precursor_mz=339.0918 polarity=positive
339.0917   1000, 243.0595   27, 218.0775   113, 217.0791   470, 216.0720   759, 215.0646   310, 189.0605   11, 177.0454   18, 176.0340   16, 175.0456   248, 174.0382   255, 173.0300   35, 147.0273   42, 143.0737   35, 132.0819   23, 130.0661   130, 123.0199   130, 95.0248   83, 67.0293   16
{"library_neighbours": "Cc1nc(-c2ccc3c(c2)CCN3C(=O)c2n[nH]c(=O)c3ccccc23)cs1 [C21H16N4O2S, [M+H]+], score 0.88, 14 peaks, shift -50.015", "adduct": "[M+H]+", "candidate_formulas": "C17H14N4O2S (+2.3 ppm), C14H13ClF2N6 (-3.9 ppm), C11H22ClF2O5P (-4.8 ppm); 105 CHNOPSFCl formulas within 10 ppm", "formula": "C17H14N4O2S", "precursor_ion": "C17H15N4O2S+", "fragments": "217.0791 C12H13N2S+; 216.0720 C12H12N2S+; 215.0646 C12H11N2S+", "smiles": "Cc1nc(-c2ccc3c(c2)CCN3C(=O)c2ccc(=O)[nH]n2)cs1", "instrument": "Bruker timsTOF Pro 2", "collision_energy": "stepped 20/40/60 eV", "ccs": "187.1"}
